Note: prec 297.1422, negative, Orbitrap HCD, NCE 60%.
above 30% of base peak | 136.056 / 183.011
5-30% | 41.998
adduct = [M-H]-
neutral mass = 298.1493
formula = C15H20F2N2O2
fragments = 41.998 CNO-
diagnostic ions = 41.998 = cyanate
smiles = CC1(C)OCCC1NC(=O)NCc1ccc(C(F)F)cc1
name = 1-{[4-(difluoromethyl)phenyl]methyl}-3-(2,2-dimethyloxolan-3-yl)urea
